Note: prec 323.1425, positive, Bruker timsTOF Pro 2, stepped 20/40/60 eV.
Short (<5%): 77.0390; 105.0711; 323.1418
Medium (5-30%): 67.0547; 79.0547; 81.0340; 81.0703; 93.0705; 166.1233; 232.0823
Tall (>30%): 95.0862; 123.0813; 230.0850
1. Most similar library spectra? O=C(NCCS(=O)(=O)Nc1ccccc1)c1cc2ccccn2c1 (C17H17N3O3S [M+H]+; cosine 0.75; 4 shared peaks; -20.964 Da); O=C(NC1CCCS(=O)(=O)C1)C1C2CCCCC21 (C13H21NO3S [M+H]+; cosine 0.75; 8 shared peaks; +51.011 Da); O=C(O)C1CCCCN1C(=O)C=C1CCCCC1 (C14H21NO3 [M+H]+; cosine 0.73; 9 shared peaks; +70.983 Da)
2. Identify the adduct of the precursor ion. [M+H]+
3. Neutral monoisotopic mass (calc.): 322.1351
4. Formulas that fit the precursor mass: C16H22N2O3S (+0.3 ppm), C14H24FO5P (+2.1 ppm), C13H23FN2O4S (-3.2 ppm), C13H20F2N2O5 (+3.7 ppm); 46 CHNOPSFCl formulas within 10 ppm
5. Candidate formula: C16H22N2O3S
6. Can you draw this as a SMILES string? C1CCCC2C1C2C(=O)NCCS(=O)(=O)Nc1ccccc1
